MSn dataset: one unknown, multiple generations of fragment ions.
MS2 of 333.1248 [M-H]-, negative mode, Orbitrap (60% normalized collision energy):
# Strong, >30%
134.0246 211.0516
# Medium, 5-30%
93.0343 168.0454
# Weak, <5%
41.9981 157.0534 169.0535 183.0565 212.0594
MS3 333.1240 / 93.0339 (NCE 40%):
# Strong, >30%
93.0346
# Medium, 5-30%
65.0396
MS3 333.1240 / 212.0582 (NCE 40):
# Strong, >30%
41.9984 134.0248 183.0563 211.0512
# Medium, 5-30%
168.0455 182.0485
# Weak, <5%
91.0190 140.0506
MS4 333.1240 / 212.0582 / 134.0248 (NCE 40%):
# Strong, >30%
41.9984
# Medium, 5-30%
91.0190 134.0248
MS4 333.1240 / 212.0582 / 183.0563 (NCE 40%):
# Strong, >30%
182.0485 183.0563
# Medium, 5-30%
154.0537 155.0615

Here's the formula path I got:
C20H17N2O3-, minus C14H12N2O2 gives C6H5O-
C20H17N2O3-, minus C8H9O gives C12H8N2O2-, minus C5H4N gives C7H4NO2-
C20H17N2O3-, minus C8H9O gives C12H8N2O2-, minus CHO gives C11H7N2O-
Deduce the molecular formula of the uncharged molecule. C20H18N2O3. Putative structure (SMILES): O=C(Nc1cccc(OCCOc2ccccc2)c1)c1cccnc1.
